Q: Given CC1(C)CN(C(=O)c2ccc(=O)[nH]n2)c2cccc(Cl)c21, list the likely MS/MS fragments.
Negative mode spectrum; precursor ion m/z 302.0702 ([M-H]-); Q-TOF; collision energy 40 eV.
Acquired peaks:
[302.070,13] C15H13ClN3O2-
[232.055,18]
[204.058,6]
[180.059,100] C10H11ClN-
[92.998,34]
CCS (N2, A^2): 173.0
